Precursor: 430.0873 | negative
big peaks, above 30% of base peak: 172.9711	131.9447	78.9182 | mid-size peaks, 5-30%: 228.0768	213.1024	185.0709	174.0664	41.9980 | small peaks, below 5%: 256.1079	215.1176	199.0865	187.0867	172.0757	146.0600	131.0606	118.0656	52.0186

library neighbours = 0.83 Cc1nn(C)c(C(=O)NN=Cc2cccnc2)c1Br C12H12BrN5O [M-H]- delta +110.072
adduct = [M-H]-
formula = C19H22BrN5O2
diagnostic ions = 78.9182 = bromide, 41.9980 = cyanate
smiles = CC(=NNC(=O)c1c(Br)c(C)nn1C)c1cccc(NC(=O)C2CCC2)c1
instrument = Orbitrap ID-X
collision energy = 60% (normalized)
